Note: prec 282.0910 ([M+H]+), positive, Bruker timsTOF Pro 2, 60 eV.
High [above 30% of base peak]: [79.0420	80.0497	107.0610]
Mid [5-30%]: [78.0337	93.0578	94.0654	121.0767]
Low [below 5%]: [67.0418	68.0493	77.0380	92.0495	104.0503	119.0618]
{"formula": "C12H15N3O3S", "smiles": "Cc1noc(C)c1S(=O)(=O)N(C)Cc1ccncc1"}
